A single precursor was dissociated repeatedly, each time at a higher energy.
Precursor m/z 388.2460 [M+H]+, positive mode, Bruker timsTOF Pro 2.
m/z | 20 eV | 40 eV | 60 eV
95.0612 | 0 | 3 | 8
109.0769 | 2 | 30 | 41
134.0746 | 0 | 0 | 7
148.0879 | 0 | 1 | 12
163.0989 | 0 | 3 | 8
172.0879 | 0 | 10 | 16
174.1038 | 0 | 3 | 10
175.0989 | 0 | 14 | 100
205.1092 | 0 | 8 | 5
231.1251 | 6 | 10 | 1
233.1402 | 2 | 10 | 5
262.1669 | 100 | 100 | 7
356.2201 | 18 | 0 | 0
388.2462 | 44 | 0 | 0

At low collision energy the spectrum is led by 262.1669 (C13H20N5O+); at high energy, 175.0989 (C9H11N4+) takes over.
Fragments: 356.2201 C18H26N7O+, 262.1669 C13H20N5O+, 231.1251 C12H15N4O+, 175.0989 C9H11N4+, 174.1038 C10H12N3+, 172.0879 C10H10N3+, 148.0879 C8H10N3+, 109.0769 C6H9N2+
Formula: C19H29N7O2
Smiles: CNC(=O)c1nc(C)c(C)c(N2CCC(NCc3c(C)cnn3COC)C2)n1
